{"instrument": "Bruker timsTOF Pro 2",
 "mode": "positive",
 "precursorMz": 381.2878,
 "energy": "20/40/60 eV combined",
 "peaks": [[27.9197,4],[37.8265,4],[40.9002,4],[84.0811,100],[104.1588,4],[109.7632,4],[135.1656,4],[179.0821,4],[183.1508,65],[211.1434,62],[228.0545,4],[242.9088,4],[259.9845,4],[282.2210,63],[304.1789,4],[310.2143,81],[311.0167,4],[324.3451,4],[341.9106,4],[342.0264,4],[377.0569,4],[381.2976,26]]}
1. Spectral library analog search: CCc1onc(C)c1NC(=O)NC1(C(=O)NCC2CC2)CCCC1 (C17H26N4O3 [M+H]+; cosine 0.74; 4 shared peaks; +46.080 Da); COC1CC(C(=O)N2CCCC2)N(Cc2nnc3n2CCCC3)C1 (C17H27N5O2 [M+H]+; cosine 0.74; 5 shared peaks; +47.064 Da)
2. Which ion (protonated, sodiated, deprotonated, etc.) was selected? [M+NH4]+
3. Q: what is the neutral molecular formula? C20H33N3O3
4. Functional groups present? alcohol, tertiary amine, urea, piperidine, furan
5. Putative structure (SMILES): CN(C)C(CNC(=O)N1CCCCC1C1CCCCC1O)c1ccco1
6. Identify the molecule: N-[2-(dimethylamino)-2-(furan-2-yl)ethyl]-2-(2-hydroxycyclohexyl)piperidine-1-carboxamide
